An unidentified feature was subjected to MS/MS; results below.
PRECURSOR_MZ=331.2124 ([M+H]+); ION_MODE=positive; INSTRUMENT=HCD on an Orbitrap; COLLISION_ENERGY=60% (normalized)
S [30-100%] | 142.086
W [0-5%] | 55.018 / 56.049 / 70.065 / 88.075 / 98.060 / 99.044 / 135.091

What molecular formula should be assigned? C18H26N4O2. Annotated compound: 4-{2-[5-(pyridin-2-yl)-octahydropyrrolo[2,3-c]pyrrol-1-yl]ethyl}-1,4-oxazepan-5-one. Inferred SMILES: O=C1CCOCCN1CCN1CCC2CN(c3ccccn3)CC21.
